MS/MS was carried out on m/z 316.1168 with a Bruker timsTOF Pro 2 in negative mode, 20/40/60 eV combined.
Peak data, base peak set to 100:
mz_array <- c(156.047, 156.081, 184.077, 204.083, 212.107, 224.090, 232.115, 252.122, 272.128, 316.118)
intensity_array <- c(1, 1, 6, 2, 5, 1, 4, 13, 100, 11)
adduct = [M-H]-
formula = C15H18F3NO3
smiles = O=C(O)c1ccc(CN2CCC(C(F)(F)F)C3(CCC3)C2)o1
name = 5-{[9-(trifluoromethyl)-6-azaspiro[3.5]nonan-6-yl]methyl}furan-2-carboxylic acid
